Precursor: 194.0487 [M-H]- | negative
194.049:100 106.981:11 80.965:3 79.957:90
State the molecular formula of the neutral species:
C6H13NO4S
Exercise: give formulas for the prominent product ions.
106.981 C2H3O3S-; 79.957 O3S-
Which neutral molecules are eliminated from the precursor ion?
C4H9NO (morpholine) to 106.981
Suggested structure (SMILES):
O=S(=O)(O)CCN1CCOCC1
Name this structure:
MES
Which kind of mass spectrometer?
Orbitrap ID-X, MSn scans merged into one pseudo-MS2
CE:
NCE 20/40/45/60 merged
